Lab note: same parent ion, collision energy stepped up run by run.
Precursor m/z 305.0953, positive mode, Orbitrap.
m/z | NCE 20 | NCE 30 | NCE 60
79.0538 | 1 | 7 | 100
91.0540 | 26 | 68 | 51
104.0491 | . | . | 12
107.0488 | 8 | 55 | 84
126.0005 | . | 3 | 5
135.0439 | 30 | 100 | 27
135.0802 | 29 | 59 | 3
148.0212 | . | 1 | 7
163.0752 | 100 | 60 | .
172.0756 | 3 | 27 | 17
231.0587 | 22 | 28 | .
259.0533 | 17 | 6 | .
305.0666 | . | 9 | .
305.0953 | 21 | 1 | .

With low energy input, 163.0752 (C10H11O2+) is the prominent product ion; with high energy input, 79.0538 (C6H7+) is.
Question: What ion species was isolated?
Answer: [M+H]+
Question: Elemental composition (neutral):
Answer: C15H16N2O3S
Question: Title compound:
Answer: ETHYL 2-[(4-HYDROXY-6-METHYLPYRIMIDIN-2-YL)SULFANYL]-2-PHENYLACETATE
Question: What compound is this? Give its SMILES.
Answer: CCOC(=O)C(Sc1nc(=O)cc(C)[nH]1)c1ccccc1
